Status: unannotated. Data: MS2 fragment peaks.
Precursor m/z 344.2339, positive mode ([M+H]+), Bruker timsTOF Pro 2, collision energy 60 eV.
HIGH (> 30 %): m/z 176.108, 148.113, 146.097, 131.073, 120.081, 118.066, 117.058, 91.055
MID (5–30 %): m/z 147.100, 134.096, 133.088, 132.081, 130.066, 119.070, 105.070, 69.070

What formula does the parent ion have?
C20H30N3O2+
Which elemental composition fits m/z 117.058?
C8H7N+
Determine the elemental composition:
C20H29N3O2
Suggested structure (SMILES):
O=C(NCc1ccccc1N1CCOCC1)N(C1CCCC1)C1CC1
